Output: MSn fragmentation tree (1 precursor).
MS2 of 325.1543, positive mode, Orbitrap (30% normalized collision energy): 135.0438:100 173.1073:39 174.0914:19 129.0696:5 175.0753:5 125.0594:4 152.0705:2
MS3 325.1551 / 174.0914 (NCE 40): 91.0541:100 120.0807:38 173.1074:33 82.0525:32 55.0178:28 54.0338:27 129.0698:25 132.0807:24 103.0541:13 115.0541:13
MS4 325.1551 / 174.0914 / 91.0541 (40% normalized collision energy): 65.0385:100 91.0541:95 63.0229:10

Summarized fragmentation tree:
C19H21N2O3+, minus C8H9NO2 gives C11H12NO+, minus C4H5NO gives C7H7+
Identify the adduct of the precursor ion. [M+H]+. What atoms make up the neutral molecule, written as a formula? C19H20N2O3. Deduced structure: COc1cccc(C(=O)NC2CCC(=O)NC2c2ccccc2)c1.
